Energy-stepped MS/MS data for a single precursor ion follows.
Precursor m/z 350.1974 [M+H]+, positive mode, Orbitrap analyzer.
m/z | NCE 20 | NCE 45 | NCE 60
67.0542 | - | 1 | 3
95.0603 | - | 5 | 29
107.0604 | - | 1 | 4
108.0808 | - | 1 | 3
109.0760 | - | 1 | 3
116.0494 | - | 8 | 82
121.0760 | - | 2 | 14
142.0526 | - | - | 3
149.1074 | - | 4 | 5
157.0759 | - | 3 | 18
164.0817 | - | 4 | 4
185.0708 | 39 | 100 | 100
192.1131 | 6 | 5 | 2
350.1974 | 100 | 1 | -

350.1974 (C20H24N5O+) rules the low-energy spectrum, and 185.0708 (C11H9N2O+) rules the high-energy one.
1. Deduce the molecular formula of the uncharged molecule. C20H23N5O
2. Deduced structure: Cn1nc(-c2ccccc2)cc1C(=O)N1CCC(c2ccnn2C)CC1
